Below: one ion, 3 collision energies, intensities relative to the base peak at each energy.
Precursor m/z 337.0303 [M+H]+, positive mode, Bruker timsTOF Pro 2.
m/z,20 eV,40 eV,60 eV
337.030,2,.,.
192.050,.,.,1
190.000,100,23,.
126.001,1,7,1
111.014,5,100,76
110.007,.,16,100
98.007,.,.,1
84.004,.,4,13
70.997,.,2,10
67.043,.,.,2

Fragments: 190.000 C6H8NO2S2+
Formula: C12H11F3N2O2S2
Smiles: CS(=O)(=O)Cc1nc(CNc2c(F)cc(F)cc2F)cs1
